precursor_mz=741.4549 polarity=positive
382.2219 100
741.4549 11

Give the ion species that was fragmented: [2M+Na]+. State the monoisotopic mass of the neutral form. 359.2321. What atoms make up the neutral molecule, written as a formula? C19H29N5O2. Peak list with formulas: 382.2219 C19H29N5NaO2+. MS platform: Bruker timsTOF Pro 2. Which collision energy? 20 eV. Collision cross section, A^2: 273.8.
